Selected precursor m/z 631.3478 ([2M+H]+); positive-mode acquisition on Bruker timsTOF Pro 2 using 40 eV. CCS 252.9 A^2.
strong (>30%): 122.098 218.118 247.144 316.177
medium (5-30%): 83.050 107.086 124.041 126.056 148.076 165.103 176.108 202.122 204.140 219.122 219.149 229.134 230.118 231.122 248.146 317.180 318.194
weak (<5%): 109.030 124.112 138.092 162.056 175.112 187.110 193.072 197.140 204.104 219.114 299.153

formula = C16H21N5O2
smiles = NC1CC12CCC(NC(=O)c1ccc(Cn3ccnn3)o1)CC2
